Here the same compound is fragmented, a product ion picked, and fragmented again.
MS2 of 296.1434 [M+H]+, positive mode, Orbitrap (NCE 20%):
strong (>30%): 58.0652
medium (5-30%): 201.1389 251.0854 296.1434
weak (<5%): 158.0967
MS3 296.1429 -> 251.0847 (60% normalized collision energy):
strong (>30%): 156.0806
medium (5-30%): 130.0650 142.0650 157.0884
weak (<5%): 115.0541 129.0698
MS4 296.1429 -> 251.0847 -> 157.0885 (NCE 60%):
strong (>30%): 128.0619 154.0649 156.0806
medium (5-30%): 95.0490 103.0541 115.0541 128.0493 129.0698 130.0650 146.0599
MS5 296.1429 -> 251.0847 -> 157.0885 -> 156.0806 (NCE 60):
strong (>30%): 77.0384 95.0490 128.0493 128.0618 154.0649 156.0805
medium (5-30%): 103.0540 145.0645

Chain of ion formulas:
C14H22N3O2S+ -(C2H7N)-> C12H15N2O2S+ -(CH4NO2S)-> C11H11N+ -(H)-> C11H10N+
FORMULA	C14H21N3O2S
SMILES	CNS(=O)(=O)Cc1ccc2[nH]cc(CCN(C)C)c2c1
NAME	sumatriptan
